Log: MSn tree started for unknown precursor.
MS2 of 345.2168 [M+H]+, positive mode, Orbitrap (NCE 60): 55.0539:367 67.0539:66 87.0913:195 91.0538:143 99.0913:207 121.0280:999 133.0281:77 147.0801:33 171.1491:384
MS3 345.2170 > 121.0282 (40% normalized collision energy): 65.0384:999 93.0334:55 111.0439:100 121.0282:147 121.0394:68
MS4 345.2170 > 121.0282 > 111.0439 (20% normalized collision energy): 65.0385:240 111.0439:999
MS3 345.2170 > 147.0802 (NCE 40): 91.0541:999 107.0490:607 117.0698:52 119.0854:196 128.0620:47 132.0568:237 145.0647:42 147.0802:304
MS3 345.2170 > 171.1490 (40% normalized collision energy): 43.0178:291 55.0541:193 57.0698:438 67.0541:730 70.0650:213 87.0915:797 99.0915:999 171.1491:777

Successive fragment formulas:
C20H29N2O3+ -(C13H24N2O)-> C7H5O2+
C20H29N2O3+ -(C10H18N2O2)-> C10H11O+
C20H29N2O3+ -(C11H10O2)-> C9H19N2O+
Neutral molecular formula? C20H28N2O3
Structure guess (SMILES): O=C(c1ccccc1OCC1CC1)N1CCN(C2CCOCC2)CC1
